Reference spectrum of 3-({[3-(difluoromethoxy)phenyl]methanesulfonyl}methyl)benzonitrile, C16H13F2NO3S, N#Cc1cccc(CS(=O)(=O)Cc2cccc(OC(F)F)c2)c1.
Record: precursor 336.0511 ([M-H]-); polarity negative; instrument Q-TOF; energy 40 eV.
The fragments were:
102.035[18.4]
106.043[15.4]
115.042[100.0]
131.037[18.1]
156.040[8.8]
179.005[41.3]
220.075[7.1]
222.094[84.5]
Ion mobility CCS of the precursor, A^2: 166.0
